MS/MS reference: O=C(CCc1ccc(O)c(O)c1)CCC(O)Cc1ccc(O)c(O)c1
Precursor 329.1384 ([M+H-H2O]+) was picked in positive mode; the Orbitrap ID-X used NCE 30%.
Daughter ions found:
tall, over 30%:
121.065 [C8H9O+]; 149.060 [C9H9O2+]; 163.075 [C10H11O2+]; 225.076
medium, 5 to 30%:
123.044 [C7H7O2+]; 131.049 [C9H7O+]; 193.050; 207.065 [C11H11O4+]
